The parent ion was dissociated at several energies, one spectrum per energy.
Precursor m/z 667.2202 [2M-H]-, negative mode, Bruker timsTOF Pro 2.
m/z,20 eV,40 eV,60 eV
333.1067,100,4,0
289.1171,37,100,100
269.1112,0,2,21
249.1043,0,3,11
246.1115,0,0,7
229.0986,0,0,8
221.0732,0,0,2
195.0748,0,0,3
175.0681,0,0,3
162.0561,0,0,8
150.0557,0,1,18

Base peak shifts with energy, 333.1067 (C14H16F3N2O4-) first, then 289.1171 (C13H16F3N2O2-) at the top of the ramp.
Q: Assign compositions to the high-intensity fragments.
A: 333.1067 C14H16F3N2O4-, 289.1171 C13H16F3N2O2-, 269.1112 C13H15F2N2O2-, 249.1043 C13H14FN2O2-, 150.0557 C8H8NO2-
Q: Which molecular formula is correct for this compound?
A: C14H17F3N2O4
Q: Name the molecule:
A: 1-{[2-oxo-1-(2,2,2-trifluoroethyl)piperidin-3-yl]carbamoyl}cyclopent-3-ene-1-carboxylic acid
Q: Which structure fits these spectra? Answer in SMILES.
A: O=C1C(NC(=O)C2(C(=O)O)CC=CC2)CCCN1CC(F)(F)F
